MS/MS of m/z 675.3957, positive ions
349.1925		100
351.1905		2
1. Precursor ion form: [2M+Na]+
2. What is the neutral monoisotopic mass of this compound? 326.2028
3. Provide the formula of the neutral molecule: C17H30N2O2S
4. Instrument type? Bruker timsTOF Pro 2
5. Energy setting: 20 eV
6. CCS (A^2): 254.6
